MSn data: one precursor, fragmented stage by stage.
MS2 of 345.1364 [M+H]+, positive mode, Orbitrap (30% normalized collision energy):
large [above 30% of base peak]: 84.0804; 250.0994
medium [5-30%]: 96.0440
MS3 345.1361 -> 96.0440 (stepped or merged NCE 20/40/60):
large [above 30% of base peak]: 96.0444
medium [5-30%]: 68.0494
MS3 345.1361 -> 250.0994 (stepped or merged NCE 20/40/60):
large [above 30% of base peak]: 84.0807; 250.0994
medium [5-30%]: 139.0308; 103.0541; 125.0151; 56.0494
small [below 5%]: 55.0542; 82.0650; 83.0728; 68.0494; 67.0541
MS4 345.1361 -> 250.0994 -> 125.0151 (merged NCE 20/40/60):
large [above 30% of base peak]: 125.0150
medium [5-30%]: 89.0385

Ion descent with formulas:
C19H22ClN2O2+ -(C14H16ClNO)-> C5H6NO+
C19H22ClN2O2+ -(C5H5NO)-> C14H17ClNO+ -(C7H11NO)-> C7H6Cl+
{"formula": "C19H21ClN2O2", "smiles": "O=C(CCc1cccc(Cl)c1)N1CCCC(Oc2ccncc2)C1"}
